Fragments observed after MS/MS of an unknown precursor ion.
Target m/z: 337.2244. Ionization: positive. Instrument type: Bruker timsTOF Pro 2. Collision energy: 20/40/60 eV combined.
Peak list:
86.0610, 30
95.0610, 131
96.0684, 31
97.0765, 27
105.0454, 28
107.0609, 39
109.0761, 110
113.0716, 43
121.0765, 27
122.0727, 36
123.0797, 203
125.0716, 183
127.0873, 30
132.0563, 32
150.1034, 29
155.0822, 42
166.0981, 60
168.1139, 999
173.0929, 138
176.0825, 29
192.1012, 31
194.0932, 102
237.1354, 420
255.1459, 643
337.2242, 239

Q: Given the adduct [M+H]+, what is the neutral mass? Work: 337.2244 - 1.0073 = 336.2171 Da.
At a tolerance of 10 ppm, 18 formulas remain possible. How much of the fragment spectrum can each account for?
C10H28N10OS +0.9 ppm, 51%
C17H28N4O3 +2.9 ppm, 98%
C11H29N8O2P +6.0 ppm, 73%
C10H25FN10O2 +7.5 ppm, 85%
C12H26F2N8O -7.9 ppm, 53%
Scoring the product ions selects C17H28N4O3 (mass error +2.9 ppm, RDBE 6).
Given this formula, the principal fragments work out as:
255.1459 C11H19N4O3+, loss of C6H10
237.1354 C11H17N4O2+, loss of C6H12O
168.1139 C8H14N3O+, loss of C9H15NO2
125.0716 C6H9N2O+, loss of C11H20N2O2
123.0797 C8H11O+, loss of C9H18N4O2
Fragment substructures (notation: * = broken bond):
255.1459 *OCCNC(=O)N1CCOC(c2cnn(C)c2)C1
237.1354 *CCNC(=O)N1CCOC(c2cnn(C)c2)C1
168.1139 *N1CCOC(c2cnn(C)c2)C1
The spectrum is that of N-[2-(cyclohexyloxy)ethyl]-2-(1-methyl-1H-pyrazol-4-yl)morpholine-4-carboxamide, C17H28N4O3, SMILES Cn1cc(C2CN(C(=O)NCCOC3CCCCC3)CCO2)cn1.
